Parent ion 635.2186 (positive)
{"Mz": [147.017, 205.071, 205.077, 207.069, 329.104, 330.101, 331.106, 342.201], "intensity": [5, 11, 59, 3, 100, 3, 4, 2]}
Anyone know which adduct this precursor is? [2M+Na]+
Exact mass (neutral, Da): 306.1150
What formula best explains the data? C14H18N4O2S
What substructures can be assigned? urea, thiazole
Molecular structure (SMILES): Cc1cc(NC(=O)NCC2CCCc3sc(C)nc32)no1
Any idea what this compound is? 3-(5-methyl-1,2-oxazol-3-yl)-1-[(2-methyl-4,5,6,7-tetrahydro-1,3-benzothiazol-4-yl)methyl]urea
Which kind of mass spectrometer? Bruker timsTOF Pro 2
Which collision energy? stepped 20/40/60 eV
CCS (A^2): 260.3
